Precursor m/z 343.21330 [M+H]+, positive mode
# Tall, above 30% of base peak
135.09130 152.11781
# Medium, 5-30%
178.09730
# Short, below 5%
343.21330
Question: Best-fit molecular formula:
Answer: C19H26N4O2
Question: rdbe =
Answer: 9
Question: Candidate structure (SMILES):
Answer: CCCCOc1ccc(NC(=O)NCc2cc(C3CC3)n(C)n2)cc1
Question: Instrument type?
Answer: Orbitrap ID-X
Question: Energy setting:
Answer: NCE 20%
